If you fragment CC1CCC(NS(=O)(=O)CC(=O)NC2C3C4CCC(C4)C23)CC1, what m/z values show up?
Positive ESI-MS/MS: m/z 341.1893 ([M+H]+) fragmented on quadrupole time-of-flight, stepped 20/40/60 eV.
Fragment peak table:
77.039:10[C6H5+] 79.055:58[C6H7+] 91.055:9[C7H7+] 97.102:15[C7H13+] 105.071:3[C8H9+] 107.086:51[C8H11+] 108.085:12 114.129:3[C7H16N+] 122.097:3[C8H12N+] 124.113:11[C8H14N+] 136.113:15[C9H14N+] 139.018:2 150.092:9[C9H12NO+] 164.108:4[C10H14NO+] 186.059:5[C8H12NO2S+] 228.069:34[C10H14NO3S+] 230.067:3 245.096:57[C10H17N2O3S+] 247.093:4 341.190:100[C17H29N2O3S+]
